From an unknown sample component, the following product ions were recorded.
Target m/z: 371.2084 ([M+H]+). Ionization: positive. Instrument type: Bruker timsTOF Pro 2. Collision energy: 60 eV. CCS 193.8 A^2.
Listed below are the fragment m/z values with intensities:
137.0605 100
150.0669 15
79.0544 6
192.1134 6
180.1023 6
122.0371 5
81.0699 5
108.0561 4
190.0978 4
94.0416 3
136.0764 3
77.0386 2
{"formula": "C20H26N4O3", "groups": "amide, aniline nitrogen, morpholine, pyrrolidine, furan, pyrimidine", "smiles": "CCc1cc(C)c(C(=O)N2CCOC(c3ccnc(N4CCCC4)n3)C2)o1"}
